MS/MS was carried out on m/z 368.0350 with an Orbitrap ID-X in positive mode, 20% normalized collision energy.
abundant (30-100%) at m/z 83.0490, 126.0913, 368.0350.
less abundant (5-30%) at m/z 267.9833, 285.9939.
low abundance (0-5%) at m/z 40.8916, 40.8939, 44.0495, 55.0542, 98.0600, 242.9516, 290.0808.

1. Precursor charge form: [M+H]+
2. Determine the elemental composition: C13H14BrN5O3
3. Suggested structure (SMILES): c1c(Br)cnc2nc(C(=O)N3CCOCC34CCOC4)nn12
